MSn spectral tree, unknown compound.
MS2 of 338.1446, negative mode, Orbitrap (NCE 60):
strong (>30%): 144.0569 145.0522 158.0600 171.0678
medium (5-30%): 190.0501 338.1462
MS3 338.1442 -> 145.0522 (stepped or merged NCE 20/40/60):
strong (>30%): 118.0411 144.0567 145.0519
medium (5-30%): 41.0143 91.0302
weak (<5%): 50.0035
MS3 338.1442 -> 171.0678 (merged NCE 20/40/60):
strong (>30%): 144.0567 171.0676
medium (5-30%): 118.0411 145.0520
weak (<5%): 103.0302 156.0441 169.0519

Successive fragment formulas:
C18H20N5S- -(C11H15NS)-> C7H5N4-
C18H20N5S- -(C9H13NS)-> C9H7N4-
Give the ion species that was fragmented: [M-H]-
Identify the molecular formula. C18H21N5S
Structure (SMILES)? c1csc(C2CCN(CCNc3ncnc4cnccc34)CC2)c1
